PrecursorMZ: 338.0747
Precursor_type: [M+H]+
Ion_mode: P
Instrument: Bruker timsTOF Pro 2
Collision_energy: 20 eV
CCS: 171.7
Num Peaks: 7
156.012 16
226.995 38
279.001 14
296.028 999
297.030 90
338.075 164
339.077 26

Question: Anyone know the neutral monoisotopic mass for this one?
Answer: 337.0667
Question: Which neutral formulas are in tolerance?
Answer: C13H15N5O2S2 (+2.1 ppm), C10H19ClF3N3S2 (+3.9 ppm), C20H16ClNS (-5.3 ppm), C11H15NO11 (+8.6 ppm); 97 CHNOPSFCl formulas within 10 ppm
Question: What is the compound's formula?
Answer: C13H15N5O2S2
Question: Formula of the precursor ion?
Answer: C13H16N5O2S2+
Question: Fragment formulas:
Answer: 296.028 C10H10N5O2S2+; 226.995 C8H7N2O2S2+
Question: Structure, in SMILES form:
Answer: CC(C)n1cnnc1SCC1=Nc2ccccc2S(=O)(=O)N1
